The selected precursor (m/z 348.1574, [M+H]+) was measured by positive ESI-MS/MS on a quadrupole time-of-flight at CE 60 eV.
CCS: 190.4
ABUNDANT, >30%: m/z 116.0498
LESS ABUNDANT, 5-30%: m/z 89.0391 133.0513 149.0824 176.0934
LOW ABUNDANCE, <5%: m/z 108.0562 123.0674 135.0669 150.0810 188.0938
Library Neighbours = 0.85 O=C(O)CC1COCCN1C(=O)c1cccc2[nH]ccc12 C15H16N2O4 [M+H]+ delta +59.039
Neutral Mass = 347.1495
Candidate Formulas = C18H17N7O (+1.9 ppm), C12H27F2N3O2S2 (-3.3 ppm), C9H24Cl2FN9 (-4.2 ppm), C23H19F2N (+4.5 ppm), C14H25ClF3NO3 (+7.5 ppm); 59 CHNOPSFCl formulas within 10 ppm
Formula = C18H17N7O
Smiles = Cn1ncc2c(NC3CCN(Cc4ccc(C#N)cc4)C3=O)ncnc21
